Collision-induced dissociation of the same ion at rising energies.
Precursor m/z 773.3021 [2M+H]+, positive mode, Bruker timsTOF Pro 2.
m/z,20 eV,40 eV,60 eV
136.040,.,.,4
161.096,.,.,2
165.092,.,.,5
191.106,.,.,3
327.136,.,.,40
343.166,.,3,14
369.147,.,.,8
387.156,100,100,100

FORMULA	C20H22N2O6
SMILES	COc1cc2c(cc1OC)C(CC(=O)O)N(C(=O)c1cccc(=O)n1C)CC2
